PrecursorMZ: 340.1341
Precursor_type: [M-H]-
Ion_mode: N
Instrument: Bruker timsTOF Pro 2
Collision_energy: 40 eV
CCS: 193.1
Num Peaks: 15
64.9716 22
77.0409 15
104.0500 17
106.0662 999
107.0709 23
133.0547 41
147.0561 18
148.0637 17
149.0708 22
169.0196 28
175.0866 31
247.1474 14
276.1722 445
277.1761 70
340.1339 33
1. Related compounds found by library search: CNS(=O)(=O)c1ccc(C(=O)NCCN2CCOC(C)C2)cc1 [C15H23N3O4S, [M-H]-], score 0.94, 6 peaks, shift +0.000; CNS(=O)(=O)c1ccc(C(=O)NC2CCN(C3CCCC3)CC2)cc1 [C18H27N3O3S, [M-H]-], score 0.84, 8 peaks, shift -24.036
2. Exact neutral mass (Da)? 341.1409
3. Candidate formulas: C15H20F5NO2 (-0.1 ppm), C15H23N3O4S (+1.3 ppm), C14H28ClNO4S (-4.0 ppm), C9H24N7O3PS (+4.3 ppm), C12H22ClF2N5O2 (-4.8 ppm); 53 CHNOPSFCl formulas within 10 ppm
4. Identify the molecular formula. C15H23N3O4S
5. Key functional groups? amide; tertiary amine; sulfonamide; benzene ring; morpholine
6. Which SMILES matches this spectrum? CNS(=O)(=O)c1ccc(C(=O)NC(C)CN2CCOCC2)cc1
